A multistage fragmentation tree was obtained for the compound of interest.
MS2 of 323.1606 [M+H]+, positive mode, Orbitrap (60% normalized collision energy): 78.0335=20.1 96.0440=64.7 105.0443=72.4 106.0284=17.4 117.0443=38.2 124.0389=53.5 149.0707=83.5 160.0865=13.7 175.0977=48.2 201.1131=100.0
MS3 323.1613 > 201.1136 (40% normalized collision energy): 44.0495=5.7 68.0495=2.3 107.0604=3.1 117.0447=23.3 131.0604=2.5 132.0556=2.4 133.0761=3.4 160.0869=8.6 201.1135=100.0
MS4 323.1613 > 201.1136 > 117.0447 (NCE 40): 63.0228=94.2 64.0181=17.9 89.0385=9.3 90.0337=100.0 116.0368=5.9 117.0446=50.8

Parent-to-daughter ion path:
C17H19N6O+ -(C6H6N2O)-> C11H13N4+ -(C4H8N2)-> C7H5N2+
So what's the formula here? C17H18N6O. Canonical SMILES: Cc1nc(NCCNC(=O)c2ccccn2)cc(-n2cccc2)n1.
